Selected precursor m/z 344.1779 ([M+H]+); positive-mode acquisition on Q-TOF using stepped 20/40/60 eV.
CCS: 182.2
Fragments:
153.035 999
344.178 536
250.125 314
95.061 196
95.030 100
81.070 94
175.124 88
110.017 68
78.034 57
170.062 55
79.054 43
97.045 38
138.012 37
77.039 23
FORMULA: C19H22FN3O2
SMILES: COc1ccc(F)cc1C(=O)NC1CCC(Nc2ccccn2)CC1
